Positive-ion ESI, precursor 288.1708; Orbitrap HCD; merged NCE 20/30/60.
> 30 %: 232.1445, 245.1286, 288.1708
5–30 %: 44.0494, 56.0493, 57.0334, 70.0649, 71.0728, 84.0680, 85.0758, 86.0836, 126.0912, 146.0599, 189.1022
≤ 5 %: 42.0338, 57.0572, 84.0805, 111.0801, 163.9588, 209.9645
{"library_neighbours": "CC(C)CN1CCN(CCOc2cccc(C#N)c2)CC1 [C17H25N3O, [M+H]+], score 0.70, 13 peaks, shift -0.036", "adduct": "[M+H]+", "formula": "C16H21N3O2", "rdbe": "8", "groups": "amide; tertiary amine; nitrile; benzene ring; piperazine", "smiles": "CCC(=O)N1CCN(CCOc2ccccc2C#N)CC1"}
